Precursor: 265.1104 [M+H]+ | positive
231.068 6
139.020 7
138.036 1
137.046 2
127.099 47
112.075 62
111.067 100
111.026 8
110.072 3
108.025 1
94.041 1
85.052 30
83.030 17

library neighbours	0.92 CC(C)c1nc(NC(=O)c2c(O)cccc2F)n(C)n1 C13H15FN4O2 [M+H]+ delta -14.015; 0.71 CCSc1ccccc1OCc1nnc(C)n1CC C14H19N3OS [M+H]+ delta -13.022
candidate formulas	C11H20O5S (-0.1 ppm), C12H13FN4O2 (+3.3 ppm), C12H21FOS2 (+5.1 ppm), C7H13F5N4O (+8.2 ppm), C11H17FO6 (+8.4 ppm); 20 CHNOPSFCl formulas within 10 ppm
formula	C12H13FN4O2
fragments	127.099 C5H11N4+, 85.052 C2H5N4+, 83.030 C5H4F+
smiles	c1c(F)ccc(O)c1C(=O)Nc1nnc(C(C)C)[nH]1
instrument	Bruker timsTOF Pro 2
collision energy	60 eV
ccs	160.8
